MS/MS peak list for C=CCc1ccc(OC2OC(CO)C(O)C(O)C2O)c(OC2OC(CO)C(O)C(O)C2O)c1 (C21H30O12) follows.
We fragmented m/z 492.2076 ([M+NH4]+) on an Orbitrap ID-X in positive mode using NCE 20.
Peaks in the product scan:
85.0283 (45, C4H5O2+), 91.0389 (4, C3H7O3+), 97.0284 (9, C5H5O2+), 123.0441 (2), 127.0390 (26, C6H7O3+), 145.0497 (100, C6H9O4+), 151.0755 (89, C9H11O2+), 163.0603 (47, C6H11O5+), 180.0869 (3), 289.0923 (2), 325.1137 (7)
